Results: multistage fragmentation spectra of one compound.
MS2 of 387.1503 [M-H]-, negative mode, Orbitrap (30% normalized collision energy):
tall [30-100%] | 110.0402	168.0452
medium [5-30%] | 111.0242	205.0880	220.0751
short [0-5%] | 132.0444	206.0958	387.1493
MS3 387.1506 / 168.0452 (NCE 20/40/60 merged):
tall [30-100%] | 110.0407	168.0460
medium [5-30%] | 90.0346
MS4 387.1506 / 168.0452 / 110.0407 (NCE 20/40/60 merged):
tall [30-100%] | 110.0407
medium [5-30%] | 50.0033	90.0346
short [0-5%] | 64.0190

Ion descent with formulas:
C24H20FN2O2-, minus C13H14FNO gives C11H6NO-
Question: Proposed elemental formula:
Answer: C24H21FN2O2
Question: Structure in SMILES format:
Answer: O=C(COc1ccc(F)cc1)NCC(c1ccccc1)c1c[nH]c2ccccc12
